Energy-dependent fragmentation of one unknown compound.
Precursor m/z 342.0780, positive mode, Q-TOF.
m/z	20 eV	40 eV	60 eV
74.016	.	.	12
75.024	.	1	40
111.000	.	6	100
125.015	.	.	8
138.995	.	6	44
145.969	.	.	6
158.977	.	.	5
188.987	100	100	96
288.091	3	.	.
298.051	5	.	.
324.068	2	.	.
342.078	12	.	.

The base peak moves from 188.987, C8H7Cl2O+, at the lowest energy to 111.000, C6H4Cl+, at the highest.
adduct: [M+H]+
fragments: 188.987 C8H7Cl2O+; 138.995 C7H4ClO+; 111.000 C6H4Cl+
formula: C15H17Cl2N3O2
smiles: COc1cc(Cl)c(CNC2CCOC2c2ccn[nH]2)cc1Cl
